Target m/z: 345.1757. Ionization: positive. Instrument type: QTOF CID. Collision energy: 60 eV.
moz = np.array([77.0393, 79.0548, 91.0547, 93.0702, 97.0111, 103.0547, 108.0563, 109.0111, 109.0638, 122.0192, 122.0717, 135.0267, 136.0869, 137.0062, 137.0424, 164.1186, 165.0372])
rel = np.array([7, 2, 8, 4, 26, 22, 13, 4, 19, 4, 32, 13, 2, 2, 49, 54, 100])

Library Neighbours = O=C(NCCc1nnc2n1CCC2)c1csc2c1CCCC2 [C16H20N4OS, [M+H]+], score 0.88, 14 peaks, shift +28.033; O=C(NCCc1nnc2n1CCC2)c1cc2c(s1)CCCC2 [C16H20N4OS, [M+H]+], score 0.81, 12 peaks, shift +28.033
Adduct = [M+H]+
Neutral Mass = 344.1671
Candidate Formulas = C19H30Cl2O (+3.1 ppm), C14H24N4O6 (-3.4 ppm), C18H24N4OS (+3.9 ppm), C11H25FN4O7 (-6.7 ppm); 49 CHNOPSFCl formulas within 10 ppm
Formula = C18H24N4OS
Smiles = O=C(NCCc1nnc2n1CCCCC2)c1csc2c1CCCC2
